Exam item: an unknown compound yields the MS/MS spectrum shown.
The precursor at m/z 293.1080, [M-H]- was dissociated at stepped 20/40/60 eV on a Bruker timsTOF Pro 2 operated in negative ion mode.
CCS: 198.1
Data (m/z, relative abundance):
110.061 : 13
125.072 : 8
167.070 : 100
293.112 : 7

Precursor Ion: C13H17N4O2S-
Formula: C13H18N4O2S
Groups: urea, thiazole
Name: 3-[5-(propan-2-yl)-1,2-oxazol-3-yl]-1-[2-(1,3-thiazol-2-yl)propan-2-yl]urea
Smiles: CC(C)c1cc(NC(=O)NC(C)(C)c2nccs2)no1
